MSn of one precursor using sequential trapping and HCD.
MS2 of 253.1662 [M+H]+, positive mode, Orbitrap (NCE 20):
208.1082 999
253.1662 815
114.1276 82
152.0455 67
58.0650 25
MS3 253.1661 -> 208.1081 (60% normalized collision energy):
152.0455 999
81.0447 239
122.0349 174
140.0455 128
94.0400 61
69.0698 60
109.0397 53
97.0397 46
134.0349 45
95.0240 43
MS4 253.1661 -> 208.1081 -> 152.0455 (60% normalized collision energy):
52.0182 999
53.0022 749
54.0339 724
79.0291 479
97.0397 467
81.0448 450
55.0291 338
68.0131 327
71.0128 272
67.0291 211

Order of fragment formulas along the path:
C12H21N4O2+ -(C2H7N)-> C10H14N3O2+ -(C4H8)-> C6H6N3O2+
Determine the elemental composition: C12H20N4O2. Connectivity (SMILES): CC(C)(CNc1ncc(C(=O)O)cn1)CN(C)C.
